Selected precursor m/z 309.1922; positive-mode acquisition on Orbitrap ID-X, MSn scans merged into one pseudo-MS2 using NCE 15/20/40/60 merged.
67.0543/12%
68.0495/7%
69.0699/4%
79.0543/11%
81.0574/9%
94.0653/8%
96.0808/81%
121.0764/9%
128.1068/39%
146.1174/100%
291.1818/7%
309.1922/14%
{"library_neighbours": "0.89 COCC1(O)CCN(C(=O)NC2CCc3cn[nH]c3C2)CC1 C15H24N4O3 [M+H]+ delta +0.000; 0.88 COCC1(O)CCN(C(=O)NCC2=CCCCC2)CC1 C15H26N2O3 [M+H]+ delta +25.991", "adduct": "[M+H]+", "candidate_formulas": "C15H24N4O3 (+0.3 ppm), C13H26F2N4S (+1.0 ppm), C15H32O2S2 (+1.8 ppm); 7 CHNOPSFCl formulas within 5 ppm", "formula": "C15H24N4O3", "rdbe": "6", "smiles": "COCC1(O)CCN(C(=O)NC2CCc3[nH]ncc3C2)CC1"}
